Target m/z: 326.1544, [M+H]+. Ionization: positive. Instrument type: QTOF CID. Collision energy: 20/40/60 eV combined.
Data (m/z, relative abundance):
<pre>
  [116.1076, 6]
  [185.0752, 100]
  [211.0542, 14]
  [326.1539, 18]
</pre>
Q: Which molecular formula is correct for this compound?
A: C15H23N3O3S
Q: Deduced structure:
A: CC1(NC(=O)Nc2ncc(C3CCOCC3)s2)CCCOC1
Q: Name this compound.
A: 1-(3-methyloxan-3-yl)-3-[5-(oxan-4-yl)-1,3-thiazol-2-yl]urea
